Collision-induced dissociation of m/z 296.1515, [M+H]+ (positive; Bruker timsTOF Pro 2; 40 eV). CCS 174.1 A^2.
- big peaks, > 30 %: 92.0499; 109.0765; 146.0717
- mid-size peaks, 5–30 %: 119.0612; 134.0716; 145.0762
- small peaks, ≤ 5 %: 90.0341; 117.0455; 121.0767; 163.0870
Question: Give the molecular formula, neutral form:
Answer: C16H17N5O
Question: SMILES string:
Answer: Cc1ccc(C#N)c(NCCC(=O)NCc2ccccn2)n1
